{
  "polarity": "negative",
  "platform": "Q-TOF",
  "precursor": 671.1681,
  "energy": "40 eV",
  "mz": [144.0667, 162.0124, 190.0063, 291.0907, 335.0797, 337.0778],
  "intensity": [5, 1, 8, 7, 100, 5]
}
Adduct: [2M-H]-
Formula: C16H17ClN2O4
Precursor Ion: C32H33Cl2N4O8-
Fragments: 335.0797 C16H16ClN2O4-; 291.0907 C15H16ClN2O2-; 190.0063 C10H5ClNO-
Smiles: O=C(O)CC1CN(C(=O)Cc2c[nH]c3cc(Cl)ccc23)CCO1
